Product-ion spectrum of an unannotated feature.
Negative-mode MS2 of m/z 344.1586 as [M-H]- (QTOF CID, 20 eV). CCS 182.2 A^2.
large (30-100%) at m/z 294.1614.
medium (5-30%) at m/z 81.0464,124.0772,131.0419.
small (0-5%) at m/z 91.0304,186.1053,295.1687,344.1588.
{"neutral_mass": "345.1653", "precursor_ion": "C19H20F2N3O-", "fragments": "294.1614 C18H20N3O-; 131.0419 C5H5F2N2-; 124.0772 C7H10NO-; 81.0464 C4H5N2-", "formula": "C19H21F2N3O", "rdbe": "10", "groups": "amide, benzene ring, imidazole", "smiles": "O=C(CC1C=CCC1)NC(Cc1nccn1C(F)F)c1ccccc1"}
